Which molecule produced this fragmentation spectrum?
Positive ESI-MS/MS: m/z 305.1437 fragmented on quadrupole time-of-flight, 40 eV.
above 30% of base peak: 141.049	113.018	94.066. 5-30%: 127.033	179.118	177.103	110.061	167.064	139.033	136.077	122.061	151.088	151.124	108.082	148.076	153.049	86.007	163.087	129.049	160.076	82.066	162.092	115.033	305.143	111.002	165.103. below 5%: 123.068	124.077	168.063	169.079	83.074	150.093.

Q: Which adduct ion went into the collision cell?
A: [M+H]+
Q: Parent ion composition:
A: C15H21N4OS+
Q: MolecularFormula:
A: C15H20N4OS
Q: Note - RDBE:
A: 8
Q: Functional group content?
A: tertiary amine, aniline nitrogen, pyridine, thiazole
Q: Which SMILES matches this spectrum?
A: Cn1ccc(CN2CCCN(c3nccs3)CC2)cc1=O
